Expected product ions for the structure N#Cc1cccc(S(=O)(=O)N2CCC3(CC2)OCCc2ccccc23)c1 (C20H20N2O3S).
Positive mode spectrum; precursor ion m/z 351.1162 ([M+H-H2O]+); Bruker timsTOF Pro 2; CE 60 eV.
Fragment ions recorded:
mz,intensity,formula
75.0235,104,C6H3+
77.0391,33,C6H5+
91.0549,209,C7H7+
102.0347,999,C7H4N+
115.0548,545,C9H7+
116.0623,143,C9H8+
117.0710,179,C9H9+
120.0455,34,
127.0547,106,C10H7+
128.0627,730,C10H8+
129.0701,878,C10H9+
130.0410,208,C9H6O+
141.0702,441,C11H9+
142.0779,400,C11H10+
152.0630,21,C12H8+
153.0708,190,C12H9+
155.0861,67,C12H11+
179.0479,26,
CCS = 176.2
